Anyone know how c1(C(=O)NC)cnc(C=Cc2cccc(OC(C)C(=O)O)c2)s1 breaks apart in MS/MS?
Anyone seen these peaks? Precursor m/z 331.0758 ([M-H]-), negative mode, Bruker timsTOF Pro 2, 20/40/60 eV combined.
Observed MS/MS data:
MZ 144.0456 INT 195
MZ 155.0372 INT 32
MZ 168.0455 INT 111
MZ 174.0147 INT 44
MZ 175.0225 INT 230
MZ 202.0337 INT 295
MZ 259.0546 INT 999
MZ 331.0777 INT 70
CCS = 192.2
